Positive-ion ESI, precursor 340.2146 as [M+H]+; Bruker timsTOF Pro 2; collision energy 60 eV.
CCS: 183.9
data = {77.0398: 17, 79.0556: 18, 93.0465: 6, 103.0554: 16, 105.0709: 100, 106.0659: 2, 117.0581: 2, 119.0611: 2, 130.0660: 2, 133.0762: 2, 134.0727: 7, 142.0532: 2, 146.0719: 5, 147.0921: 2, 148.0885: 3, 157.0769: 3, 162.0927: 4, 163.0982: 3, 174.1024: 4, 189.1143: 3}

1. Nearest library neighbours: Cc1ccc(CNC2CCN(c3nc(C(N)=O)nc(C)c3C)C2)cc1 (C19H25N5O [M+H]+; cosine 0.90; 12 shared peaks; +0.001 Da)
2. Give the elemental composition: C19H25N5O
3. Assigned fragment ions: 174.1024 C10H12N3+; 148.0885 C8H10N3+; 146.0719 C8H8N3+; 134.0727 C7H8N3+; 105.0709 C8H9+; 103.0554 C8H7+; 79.0556 C6H7+; 77.0398 C6H5+
4. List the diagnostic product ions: 77.0398 = phenyl
5. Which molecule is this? 4,5-dimethyl-6-[(3R)-3-{[(3-methylphenyl)methyl]amino}pyrrolidin-1-yl]pyrimidine-2-carboxamide
6. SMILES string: Cc1cccc(CNC2CCN(c3nc(C(N)=O)nc(C)c3C)C2)c1
